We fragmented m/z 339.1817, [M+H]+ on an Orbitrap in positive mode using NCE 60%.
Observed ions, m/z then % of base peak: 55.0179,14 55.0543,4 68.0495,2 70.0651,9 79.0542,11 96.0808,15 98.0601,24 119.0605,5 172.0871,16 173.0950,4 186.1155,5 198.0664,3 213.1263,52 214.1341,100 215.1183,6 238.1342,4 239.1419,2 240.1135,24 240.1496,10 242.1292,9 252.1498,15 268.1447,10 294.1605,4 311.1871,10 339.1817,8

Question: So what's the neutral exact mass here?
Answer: 338.1743
Question: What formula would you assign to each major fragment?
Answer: 252.1498 C16H18N3+; 240.1135 C14H14N3O+; 214.1341 C13H16N3+; 172.0871 C10H10N3+; 98.0601 C5H8NO+
Question: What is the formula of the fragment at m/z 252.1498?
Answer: C16H18N3+
Question: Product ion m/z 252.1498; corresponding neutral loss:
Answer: C3H5NO2
Question: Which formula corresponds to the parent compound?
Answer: C19H22N4O2
Question: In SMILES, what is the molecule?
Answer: O=C1CCCC(C(=O)Nc2ccc(-c3ncc4n3CCCC4)cc2)N1
